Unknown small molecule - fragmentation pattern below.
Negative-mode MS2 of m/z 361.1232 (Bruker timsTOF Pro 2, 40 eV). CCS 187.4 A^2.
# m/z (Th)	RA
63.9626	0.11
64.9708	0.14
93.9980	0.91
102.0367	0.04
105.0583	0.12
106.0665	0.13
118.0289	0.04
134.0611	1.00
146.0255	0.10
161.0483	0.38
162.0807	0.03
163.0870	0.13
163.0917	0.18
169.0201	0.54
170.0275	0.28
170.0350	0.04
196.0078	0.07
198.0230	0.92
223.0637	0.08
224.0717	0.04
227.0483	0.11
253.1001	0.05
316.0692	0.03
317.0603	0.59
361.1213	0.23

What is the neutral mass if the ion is [M-H]-? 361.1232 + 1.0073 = 362.1305 Da.
Formula: C18H22N2O4S, +1.2 ppm, RDBE 9 (one of 102 candidates at 10 ppm).
Main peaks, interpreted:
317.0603 C15H13N2O4S-, loss of C3H8
198.0230 C8H8NO3S-, loss of C10H13NO
170.0275 C7H8NO2S-, loss of C11H13NO2
169.0201 C7H7NO2S-, loss of C11H14NO2
161.0483 C9H7NO2-, loss of C9H14NO2S
134.0611 C8H8NO-, loss of C10H13NO3S
106.0665 C7H8N-, loss of C11H13NO4S
93.9980 CH4NO2S-, loss of C17H17NO2
64.9708 HO2S-, loss of C18H20N2O2
The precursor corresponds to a C18H22N2O4S species with structure CCOc1ccc(CN(C)C(=O)c2cccc(S(=O)(=O)NC)c2)cc1.
